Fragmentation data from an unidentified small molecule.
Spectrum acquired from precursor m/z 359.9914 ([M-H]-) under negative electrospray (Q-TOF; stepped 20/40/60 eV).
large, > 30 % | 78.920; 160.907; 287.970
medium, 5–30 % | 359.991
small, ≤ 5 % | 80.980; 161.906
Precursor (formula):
C13H15BrNO4S-
Suggest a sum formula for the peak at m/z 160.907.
C4H2BrS-
For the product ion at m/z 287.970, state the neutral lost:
C3H4O2
Signature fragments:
78.920 = bromide
Neutral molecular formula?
C13H16BrNO4S
What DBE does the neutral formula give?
6
Proposed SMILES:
O=C(O)CCN(C(=O)c1ccc(Br)s1)C1CCOCC1
